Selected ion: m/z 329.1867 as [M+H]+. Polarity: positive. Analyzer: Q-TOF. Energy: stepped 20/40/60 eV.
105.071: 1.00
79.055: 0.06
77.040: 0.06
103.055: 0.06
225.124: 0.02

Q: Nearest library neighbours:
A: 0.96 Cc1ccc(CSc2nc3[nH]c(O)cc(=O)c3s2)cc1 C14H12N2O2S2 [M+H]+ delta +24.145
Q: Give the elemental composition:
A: C19H24N2O3
Q: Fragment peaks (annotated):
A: 105.071 C8H9+, 103.055 C8H7+, 79.055 C6H7+, 77.040 C6H5+
Q: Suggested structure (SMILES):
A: Cc1ccc(CN(CCO)C(=O)c2coc(C3CCCC3)n2)cc1
Q: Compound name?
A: 2-cyclopentyl-N-(2-hydroxyethyl)-N-[(4-methylphenyl)methyl]-1,3-oxazole-4-carboxamide
